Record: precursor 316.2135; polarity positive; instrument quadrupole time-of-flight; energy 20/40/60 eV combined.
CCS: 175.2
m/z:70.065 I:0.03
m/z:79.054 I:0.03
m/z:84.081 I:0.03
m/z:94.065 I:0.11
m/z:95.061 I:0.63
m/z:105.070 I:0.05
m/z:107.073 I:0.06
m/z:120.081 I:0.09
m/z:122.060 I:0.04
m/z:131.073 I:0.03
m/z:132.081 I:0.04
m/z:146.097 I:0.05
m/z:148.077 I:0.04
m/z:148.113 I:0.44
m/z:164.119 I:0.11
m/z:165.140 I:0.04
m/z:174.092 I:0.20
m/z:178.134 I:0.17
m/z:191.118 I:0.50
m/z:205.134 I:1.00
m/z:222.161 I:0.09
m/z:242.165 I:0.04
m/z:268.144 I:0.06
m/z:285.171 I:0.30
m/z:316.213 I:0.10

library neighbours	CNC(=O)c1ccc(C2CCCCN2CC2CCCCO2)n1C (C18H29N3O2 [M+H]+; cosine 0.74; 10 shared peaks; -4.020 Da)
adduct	[M+H]+
candidate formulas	C17H25N5O (+1.0 ppm), C16H30ClN3O (-4.8 ppm), C16H29NO5 (+5.2 ppm), C11H27F2N5O3 (-6.3 ppm), C14H29N5OS (-9.7 ppm); 11 CHNOPSFCl formulas within 10 ppm
formula	C17H25N5O
fragments	285.171 C16H21N4O+, 205.134 C12H17N2O+, 191.118 C11H15N2O+, 178.134 C10H16N3+, 174.092 C11H12NO+, 148.113 C10H14N+, 95.061 C5H7N2+, 94.065 C6H8N+
groups	amide; tertiary amine; piperidine; pyrazole
smiles	c1[nH]nc(CN2CCCCC2c2ccc(C(=O)NC)n2C)c1C
